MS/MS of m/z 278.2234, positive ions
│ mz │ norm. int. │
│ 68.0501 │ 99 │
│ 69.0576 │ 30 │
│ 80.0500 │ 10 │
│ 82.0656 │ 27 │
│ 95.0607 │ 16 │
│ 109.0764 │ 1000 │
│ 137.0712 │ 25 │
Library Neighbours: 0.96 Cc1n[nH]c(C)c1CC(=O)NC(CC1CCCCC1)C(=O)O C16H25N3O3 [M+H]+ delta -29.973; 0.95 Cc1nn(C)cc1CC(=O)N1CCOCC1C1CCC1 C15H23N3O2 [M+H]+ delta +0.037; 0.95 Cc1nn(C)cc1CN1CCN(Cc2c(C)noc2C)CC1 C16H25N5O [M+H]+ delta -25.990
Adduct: [M+H]+
Candidate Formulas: C13H28FN3O2 (-1.6 ppm), C16H27N3O (+2.6 ppm), C15H32ClNO (-4.0 ppm), C9H24FN9 (+8.1 ppm); 6 CHNOPSFCl formulas within 10 ppm
Formula: C16H27N3O
Precursor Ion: C16H28N3O+
Fragments: 109.0764 C6H9N2+; 69.0576 C4H7N+; 68.0501 C4H6N+
Smiles: CCCC1CCC(NC(=O)Cc2c(C)n[nH]c2C)CC1
Instrument: Bruker timsTOF Pro 2
Collision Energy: 60 eV
Ccs: 184.7
